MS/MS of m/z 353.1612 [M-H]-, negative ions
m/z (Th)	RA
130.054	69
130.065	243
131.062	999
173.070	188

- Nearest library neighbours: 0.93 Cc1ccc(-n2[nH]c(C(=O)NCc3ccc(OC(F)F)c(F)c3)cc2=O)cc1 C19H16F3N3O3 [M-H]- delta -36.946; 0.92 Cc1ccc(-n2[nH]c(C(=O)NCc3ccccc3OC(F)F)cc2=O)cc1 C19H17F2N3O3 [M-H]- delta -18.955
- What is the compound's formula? C19H22N4O3
- SMILES: Cc1ccc(-n2[nH]c(C(=O)NC3CCC(=O)NC34CCC4)cc2=O)cc1
- Instrument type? Bruker timsTOF Pro 2
- CE: 60 eV
- Collision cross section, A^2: 194.3
